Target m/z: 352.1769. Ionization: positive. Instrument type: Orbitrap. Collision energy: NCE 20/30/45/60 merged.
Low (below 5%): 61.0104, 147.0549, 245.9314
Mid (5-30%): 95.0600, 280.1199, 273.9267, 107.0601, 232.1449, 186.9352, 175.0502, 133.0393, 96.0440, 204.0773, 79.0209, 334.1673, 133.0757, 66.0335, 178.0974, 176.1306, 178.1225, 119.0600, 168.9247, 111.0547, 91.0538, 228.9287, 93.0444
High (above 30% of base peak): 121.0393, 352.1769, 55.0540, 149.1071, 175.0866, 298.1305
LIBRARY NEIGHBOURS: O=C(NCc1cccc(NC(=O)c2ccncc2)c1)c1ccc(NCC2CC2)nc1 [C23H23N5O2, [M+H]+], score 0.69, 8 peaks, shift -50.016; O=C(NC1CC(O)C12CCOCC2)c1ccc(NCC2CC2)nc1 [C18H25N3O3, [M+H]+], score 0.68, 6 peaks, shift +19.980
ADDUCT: [M+H]+
FORMULA: C19H21N5O2
FRAGMENTS: 149.1071 C9H13N2+; 121.0393 C6H5N2O+; 55.0540 C4H7+
SMILES: Cc1ccc(-c2[nH]nc(NC(=O)c3ccc(NCC4CC4)nc3)c2C)o1
NAME: 6-[(cyclopropylmethyl)amino]-N-[4-methyl-3-(5-methylfuran-2-yl)-1H-pyrazol-5-yl]pyridine-3-carboxamide
